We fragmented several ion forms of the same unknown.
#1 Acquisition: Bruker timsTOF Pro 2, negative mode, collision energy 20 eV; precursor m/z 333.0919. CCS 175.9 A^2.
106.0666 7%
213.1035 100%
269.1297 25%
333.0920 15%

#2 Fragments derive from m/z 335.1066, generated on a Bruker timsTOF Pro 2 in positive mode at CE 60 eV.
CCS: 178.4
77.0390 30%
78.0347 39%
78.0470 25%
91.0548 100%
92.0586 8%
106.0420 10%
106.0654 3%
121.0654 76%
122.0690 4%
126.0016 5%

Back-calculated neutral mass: 334.0992 from 333.0919 as [M-H]-, 334.0993 from 335.1066 as [M+H]+.
What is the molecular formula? C16H18N2O4S
Peak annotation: from the [M+H]+ precursor, 121.0654 C8H9O+, 91.0548 C7H7+, 78.0470 C6H6+, 78.0347 C5H4N+, 77.0390 C6H5+
Connectivity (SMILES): COc1cccc(CNC(=O)C(C)S(=O)(=O)c2ccccn2)c1
